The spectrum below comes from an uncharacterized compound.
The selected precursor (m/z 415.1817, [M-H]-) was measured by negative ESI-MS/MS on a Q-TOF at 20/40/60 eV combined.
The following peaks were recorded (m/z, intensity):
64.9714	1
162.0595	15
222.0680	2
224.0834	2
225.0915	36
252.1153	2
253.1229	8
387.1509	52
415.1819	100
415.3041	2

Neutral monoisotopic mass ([M-H]-): 415.1817 + 1.0073 = 416.1890 Da
Elemental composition C21H28N4O3S (+1.8 ppm, RDBE 10), picked from 126 formulas within 10 ppm.
Fragment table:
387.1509 C19H23N4O3S-, loss of ethylene (C2H4)
162.0595 C6H12NO2S-, loss of C15H15N3O
In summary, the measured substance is Cn1nc(C2CCC2)cc1NC(=O)c1cccc(S(=O)(=O)N2CCCCCC2)c1, of composition C21H28N4O3S.
